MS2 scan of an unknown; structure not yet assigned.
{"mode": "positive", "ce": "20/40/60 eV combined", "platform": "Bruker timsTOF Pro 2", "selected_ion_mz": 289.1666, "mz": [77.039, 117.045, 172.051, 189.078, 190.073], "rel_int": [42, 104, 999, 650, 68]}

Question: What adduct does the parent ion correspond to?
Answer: [M+H]+
Question: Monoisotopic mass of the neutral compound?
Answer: 288.1586
Question: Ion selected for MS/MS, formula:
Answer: C15H21N4O2+
Question: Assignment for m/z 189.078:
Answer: C9H9N4O+
Question: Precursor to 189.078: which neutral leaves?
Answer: C6H12O
Question: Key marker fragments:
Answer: 77.039 = phenyl
Question: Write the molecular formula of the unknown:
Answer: C15H20N4O2
Question: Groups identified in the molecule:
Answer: amide; alcohol; benzene ring
Question: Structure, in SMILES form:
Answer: CCCC(C)(CO)NC(=O)c1ncn(-c2ccccc2)n1
